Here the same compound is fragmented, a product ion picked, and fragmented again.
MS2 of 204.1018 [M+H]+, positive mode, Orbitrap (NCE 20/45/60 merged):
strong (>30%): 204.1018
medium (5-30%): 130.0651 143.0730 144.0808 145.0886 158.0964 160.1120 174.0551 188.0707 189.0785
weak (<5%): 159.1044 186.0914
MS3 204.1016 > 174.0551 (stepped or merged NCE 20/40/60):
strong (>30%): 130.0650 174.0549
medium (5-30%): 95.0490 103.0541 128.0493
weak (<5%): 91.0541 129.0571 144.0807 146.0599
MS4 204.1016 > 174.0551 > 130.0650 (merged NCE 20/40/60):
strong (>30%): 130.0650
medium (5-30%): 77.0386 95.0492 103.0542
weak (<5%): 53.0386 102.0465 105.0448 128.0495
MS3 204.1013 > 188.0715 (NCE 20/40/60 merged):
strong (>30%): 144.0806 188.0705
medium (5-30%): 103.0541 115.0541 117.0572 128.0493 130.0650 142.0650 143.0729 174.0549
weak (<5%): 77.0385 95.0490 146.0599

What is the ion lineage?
C12H14NO2+ -(C2H6)-> C10H8NO2+ -(CO2)-> C9H8N+
C12H14NO2+ -(CH4)-> C11H10NO2+
1. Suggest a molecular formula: C12H13NO2
2. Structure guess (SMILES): CC1=Nc2cccc(C(=O)O)c2C1(C)C
